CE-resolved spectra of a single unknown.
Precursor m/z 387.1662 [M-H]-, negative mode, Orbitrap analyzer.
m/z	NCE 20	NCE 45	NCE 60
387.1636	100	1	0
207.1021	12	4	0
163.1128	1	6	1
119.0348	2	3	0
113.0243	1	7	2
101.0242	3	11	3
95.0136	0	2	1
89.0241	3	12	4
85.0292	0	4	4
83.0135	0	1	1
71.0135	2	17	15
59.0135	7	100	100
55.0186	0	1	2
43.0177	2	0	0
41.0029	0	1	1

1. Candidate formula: C18H28O9
2. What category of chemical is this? Fatty Acyls / Fatty acyl glycosides
3. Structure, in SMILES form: O=C(O)CC1CCC(=O)C1CC=CCCOC1OC(CO)C(O)C(O)C1O
4. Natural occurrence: Solanum tuberosum, Origanum vulgare, Origanum dictamnus, among others
